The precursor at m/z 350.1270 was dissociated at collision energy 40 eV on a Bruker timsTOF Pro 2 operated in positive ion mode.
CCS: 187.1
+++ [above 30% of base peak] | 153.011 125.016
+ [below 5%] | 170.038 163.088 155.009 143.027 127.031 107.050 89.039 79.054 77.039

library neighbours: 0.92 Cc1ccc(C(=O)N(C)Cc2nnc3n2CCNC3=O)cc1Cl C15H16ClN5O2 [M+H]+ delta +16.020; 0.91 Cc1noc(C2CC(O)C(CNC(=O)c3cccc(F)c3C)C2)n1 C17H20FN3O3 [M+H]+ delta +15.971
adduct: [M+H]+
neutral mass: 349.1193
formula: C17H20ClN3O3
fragments: 153.011 C8H6ClO+; 125.016 C7H6Cl+
smiles: Cc1cc(Cl)cc(C(=O)NCC2CC(c3nc(C)no3)CC2O)c1
